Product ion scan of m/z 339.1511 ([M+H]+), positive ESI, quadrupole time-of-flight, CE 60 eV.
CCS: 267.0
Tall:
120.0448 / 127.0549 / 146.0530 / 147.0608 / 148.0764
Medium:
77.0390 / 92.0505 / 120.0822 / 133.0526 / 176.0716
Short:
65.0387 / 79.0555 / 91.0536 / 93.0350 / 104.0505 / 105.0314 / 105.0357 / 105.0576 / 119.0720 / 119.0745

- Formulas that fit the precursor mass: C17H20F2N2O3 (-1.1 ppm), C12H21ClF2N6O (+1.4 ppm), C11H21F2N6O2P (+1.9 ppm), C20H19FN2O2 (+2.3 ppm), C15H25F2O4P (-6.0 ppm); 53 CHNOPSFCl formulas within 10 ppm
- Identify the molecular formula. C20H19FN2O2
- Diagnostic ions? 91.0536 = benzyl/tropylium, 77.0390 = phenyl
- What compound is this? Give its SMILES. CN1CCOc2ccc(C(=O)NC3C4Cc5cc(F)ccc5C43)cc21
